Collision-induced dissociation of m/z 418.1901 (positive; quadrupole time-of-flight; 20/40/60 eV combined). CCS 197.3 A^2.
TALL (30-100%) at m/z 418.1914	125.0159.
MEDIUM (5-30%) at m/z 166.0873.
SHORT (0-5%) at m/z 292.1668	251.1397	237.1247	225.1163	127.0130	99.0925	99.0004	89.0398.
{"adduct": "[M+H]+", "formula": "C22H28ClN3O3", "smiles": "O=C(CN1C(=O)C2CCCCC2C1=O)N1CCCN(Cc2ccc(Cl)cc2)CC1"}
